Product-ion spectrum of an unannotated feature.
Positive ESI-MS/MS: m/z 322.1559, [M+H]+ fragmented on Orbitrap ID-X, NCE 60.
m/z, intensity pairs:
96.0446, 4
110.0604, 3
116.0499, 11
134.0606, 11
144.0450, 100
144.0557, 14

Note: [M+H]+ assumed; M = 322.1559 - 1.0073 = 321.1486 Da.
Exam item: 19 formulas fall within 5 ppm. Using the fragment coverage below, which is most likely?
C16H20FN3O3 -0.8 ppm, 90%
C17H24NO3P -2.4 ppm, 90%
C19H19N3O2 +2.8 ppm, 90%
C18H24ClNO2 -2.9 ppm, 90%
Parsimony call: C19H19N3O2 (+2.8 ppm, RDBE 12) beats C16H20FN3O3, which covers the fragments equally but needs more heteroatom kinds.
Key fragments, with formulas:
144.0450 C9H6NO+, loss of C10H14N2O
134.0606 C8H8NO+, loss of C11H12N2O
116.0499 C8H6N+, loss of C11H14N2O2
96.0446 C5H6NO+, loss of C14H14N2O
The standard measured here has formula C19H19N3O2 and structure Cc1ccc(OC2CCN(C(=O)c3ccc4cc[nH]c4c3)C2)nc1.
